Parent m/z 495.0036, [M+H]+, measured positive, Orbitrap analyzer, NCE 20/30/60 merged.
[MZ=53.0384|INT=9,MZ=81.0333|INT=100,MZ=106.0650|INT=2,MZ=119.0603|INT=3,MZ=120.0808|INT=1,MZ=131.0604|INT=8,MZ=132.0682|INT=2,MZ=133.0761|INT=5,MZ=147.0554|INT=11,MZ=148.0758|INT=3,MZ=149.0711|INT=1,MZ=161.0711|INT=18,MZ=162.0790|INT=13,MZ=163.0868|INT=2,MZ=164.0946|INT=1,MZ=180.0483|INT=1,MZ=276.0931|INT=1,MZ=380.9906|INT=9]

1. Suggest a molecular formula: C20H19BrN2O4S2
2. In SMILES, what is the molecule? COc1ccc(C=NNS(=O)(=O)c2ccc(Br)cc2)cc1CSCc1ccco1
